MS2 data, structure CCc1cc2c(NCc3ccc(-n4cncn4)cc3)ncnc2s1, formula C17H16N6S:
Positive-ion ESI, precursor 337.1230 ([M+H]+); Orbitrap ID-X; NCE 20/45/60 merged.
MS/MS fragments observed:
77.0384:4[C6H5+] 95.0490:7 96.0442:3 104.0493:94[C7H6N+] 131.0603:43 158.0713:100[C9H8N3+] 337.1230:55[C17H17N6S+]
